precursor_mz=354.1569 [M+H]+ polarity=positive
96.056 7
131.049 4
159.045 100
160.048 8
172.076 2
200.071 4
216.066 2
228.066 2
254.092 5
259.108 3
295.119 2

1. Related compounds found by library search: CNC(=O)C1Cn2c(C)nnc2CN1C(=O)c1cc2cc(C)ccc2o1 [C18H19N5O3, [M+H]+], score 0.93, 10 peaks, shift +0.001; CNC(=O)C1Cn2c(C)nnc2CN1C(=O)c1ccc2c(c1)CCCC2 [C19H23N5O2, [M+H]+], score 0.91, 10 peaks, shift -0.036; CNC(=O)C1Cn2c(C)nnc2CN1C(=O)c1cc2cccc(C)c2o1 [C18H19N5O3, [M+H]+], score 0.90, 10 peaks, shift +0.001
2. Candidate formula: C18H19N5O3
3. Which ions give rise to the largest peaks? 254.092 C14H12N3O2+; 200.071 C12H10NO2+; 159.045 C10H7O2+; 131.049 C9H7O+; 96.056 C4H6N3+
4. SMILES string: CNC(=O)C1Cn2c(C)nnc2CN1C(=O)c1coc2c(C)cccc12
5. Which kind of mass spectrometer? Bruker timsTOF Pro 2
6. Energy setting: 40 eV
7. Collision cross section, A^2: 185.9
